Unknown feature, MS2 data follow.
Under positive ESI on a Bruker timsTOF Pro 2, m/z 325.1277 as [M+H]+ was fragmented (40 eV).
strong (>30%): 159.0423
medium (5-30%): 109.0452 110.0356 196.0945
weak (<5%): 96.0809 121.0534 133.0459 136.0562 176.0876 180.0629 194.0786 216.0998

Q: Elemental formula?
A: C15H15F3N4O
Q: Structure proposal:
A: c1cccc(C(F)(F)F)c1CN(C(=O)c1n[nH]nc1C)C1CC1
